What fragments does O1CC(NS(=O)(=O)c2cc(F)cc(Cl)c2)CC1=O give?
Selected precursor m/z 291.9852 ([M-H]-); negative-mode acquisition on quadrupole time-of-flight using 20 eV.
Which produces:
over 30%: 247.996, 291.985
5 to 30%: 184.033, 192.953, 207.964
CCS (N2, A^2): 155.2
